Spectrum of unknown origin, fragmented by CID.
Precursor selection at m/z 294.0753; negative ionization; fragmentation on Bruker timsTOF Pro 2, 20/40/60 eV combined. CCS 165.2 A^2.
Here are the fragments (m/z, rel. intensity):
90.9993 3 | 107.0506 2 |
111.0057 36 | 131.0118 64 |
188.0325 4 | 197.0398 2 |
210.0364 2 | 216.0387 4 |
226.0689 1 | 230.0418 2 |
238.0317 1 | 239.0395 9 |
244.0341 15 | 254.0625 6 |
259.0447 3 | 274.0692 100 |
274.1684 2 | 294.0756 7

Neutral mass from [M-H]-: 294.0753 + 1.0073 = 295.0826 Da.
44 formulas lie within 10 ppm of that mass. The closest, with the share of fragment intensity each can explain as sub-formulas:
C10H18FN3O2S2 +0.4 ppm, 81%
C15H12F3NO2 +1.9 ppm, 82%
C7H16F3N3O4S +4.1 ppm, 53%
C10H13ClF3N5 +4.8 ppm, 50%
best_formula=C15H12F3NO2 ppm_error=+1.9 rdbe=9
Top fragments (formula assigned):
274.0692 C15H10F2NO2-, loss of hydrogen fluoride (FH)
254.0625 C15H9FNO2-, loss of F2H2
244.0341 C14H6F2O2-, loss of CH5FN
239.0395 C14H6FNO2-, loss of CH5F2
188.0325 C8H5F3NO-, loss of C7H6O
131.0118 C6H2F3-, loss of C9H9NO2
111.0057 C6HF2-, loss of C9H10FNO2
Top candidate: 2,3,4-trifluoro-N-[(3-hydroxyphenyl)methyl]-N-methylbenzamide, C15H12F3NO2, SMILES CN(Cc1cccc(O)c1)C(=O)c1ccc(F)c(F)c1F
